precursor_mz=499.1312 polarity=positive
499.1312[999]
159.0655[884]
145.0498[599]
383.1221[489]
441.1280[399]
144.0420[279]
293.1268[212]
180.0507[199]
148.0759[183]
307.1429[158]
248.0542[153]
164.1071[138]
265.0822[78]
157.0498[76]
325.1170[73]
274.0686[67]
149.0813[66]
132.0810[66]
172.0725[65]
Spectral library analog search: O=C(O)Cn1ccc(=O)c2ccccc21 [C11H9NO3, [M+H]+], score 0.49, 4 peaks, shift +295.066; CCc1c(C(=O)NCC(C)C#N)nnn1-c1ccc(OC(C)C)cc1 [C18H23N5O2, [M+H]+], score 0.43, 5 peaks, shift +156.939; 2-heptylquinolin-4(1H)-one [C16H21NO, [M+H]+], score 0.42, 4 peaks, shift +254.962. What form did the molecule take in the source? [M+Na]+. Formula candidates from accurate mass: C19H29F4O5PS (+2.2 ppm), C22H24N2O10 (-2.3 ppm), C20H30Cl2F4N2S (-4.8 ppm); 191 CHNOPSFCl formulas within 5 ppm. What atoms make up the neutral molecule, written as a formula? C22H24N2O10. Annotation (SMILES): O=C(O)CN(CC(=O)O)c1ccccc1OCCOc1ccccc1N(CC(=O)O)CC(=O)O. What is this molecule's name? BAPTA. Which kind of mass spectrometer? Orbitrap ID-X, MSn scans merged into one pseudo-MS2. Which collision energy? merged NCE 20/40/45/60.
